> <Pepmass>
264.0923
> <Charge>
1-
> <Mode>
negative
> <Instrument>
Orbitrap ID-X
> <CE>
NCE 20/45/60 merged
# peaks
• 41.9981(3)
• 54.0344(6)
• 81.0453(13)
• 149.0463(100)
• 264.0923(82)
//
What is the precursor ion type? [M-H]-
MONOISOTOPIC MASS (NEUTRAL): 265.0997
Formula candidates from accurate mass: C11H15N5OS (-0.6 ppm), C11H21ClNO2P (-1.0 ppm), C12H21Cl2NO (-1.7 ppm), C6H15F4N5S (+4.3 ppm); 9 CHNOPSFCl formulas within 5 ppm
Top-ranked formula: C11H15N5OS
Which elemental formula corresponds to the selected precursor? C11H14N5OS-
Which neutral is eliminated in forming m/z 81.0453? C7H9N3OS
Groups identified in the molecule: amide, pyrazole
Structure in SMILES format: c1(C(=O)Nc2nnc(CC(C)C)s2)ccnn1C
Chemical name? 1-methyl-N-[5-(2-methylpropyl)-1,3,4-thiadiazol-2-yl]-1H-pyrazole-5-carboxamide
